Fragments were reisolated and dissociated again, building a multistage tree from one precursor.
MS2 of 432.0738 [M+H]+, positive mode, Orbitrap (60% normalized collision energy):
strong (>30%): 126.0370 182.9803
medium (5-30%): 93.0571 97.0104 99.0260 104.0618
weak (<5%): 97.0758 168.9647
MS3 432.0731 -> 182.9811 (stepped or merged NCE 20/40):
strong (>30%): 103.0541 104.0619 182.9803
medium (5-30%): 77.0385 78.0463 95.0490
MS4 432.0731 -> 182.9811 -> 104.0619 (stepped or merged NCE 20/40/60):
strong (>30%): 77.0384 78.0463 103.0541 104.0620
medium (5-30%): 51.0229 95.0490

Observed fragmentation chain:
C20H23BrN3OS+ -(C12H15N3OS)-> C8H8Br+ -(Br)-> C8H8+
MolecularFormula:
C20H22BrN3OS
Give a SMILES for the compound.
c1(C)cc(C)n(C(CNC(=O)CCc2ccccc2Br)c2cccs2)n1
